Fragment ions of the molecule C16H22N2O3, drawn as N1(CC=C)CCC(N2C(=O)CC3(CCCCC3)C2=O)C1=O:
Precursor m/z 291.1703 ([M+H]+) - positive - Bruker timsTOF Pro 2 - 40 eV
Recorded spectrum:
Large (over 30%): 95.0860, 141.1028, 70.0661, 123.0813
Medium (5 to 30%): 124.0764, 67.0555, 96.0818, 93.0700, 79.0548, 208.1340, 113.1088, 125.0843
